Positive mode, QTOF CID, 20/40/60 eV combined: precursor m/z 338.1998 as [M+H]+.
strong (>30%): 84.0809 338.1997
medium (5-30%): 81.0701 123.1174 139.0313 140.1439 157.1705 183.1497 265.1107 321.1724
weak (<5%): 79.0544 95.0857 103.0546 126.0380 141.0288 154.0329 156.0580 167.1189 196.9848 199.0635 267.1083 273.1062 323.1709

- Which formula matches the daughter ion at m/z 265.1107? C14H18ClN2O+
- Neutral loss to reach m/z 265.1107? C4H11N
- MolecularFormula: C18H28ClN3O
- Substructure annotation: secondary amine, urea, benzene ring, piperidine, aryl chloride
- What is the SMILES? CC1(C)CC(NC(=O)NCCc2ccccc2Cl)CC(C)(C)N1
